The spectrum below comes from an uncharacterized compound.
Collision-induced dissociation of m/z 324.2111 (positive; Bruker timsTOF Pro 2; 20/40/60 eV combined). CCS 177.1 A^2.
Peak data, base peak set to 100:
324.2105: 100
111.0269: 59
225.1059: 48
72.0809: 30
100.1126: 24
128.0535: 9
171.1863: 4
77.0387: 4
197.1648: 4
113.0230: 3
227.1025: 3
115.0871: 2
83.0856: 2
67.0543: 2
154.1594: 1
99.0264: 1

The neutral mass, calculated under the [M+H]+ assumption, is 324.2111 - 1.0073 = 323.2038 Da.
We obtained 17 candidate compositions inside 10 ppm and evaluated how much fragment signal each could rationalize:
C17H29N3OS +2.1 ppm, 97%
C14H27F2N3O3 +5.5 ppm, 60%
C10H26FN9S +6.9 ppm, 94%
On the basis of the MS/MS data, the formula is C17H29N3OS (+2.1 ppm; 5 rings and double bonds).
Assigned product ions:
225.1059 C11H17N2OS+, loss of C6H13N
197.1648 C11H21N2O+, loss of C6H9NS
171.1863 C10H23N2+, loss of C7H7NOS
128.0535 C6H10NS+, loss of C11H20N2O
111.0269 C6H7S+, loss of C11H23N3O
100.1126 C6H14N+, loss of C11H16N2OS
72.0809 C4H10N+, loss of C13H20N2OS
Thus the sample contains 1-[2-methyl-2-(3-methylpiperidin-1-yl)propyl]-3-[2-(thiophen-2-yl)ethyl]urea (C17H29N3OS), drawn as C(=O)(NCCc1cccs1)NCC(C)(C)N1CCCC(C)C1.
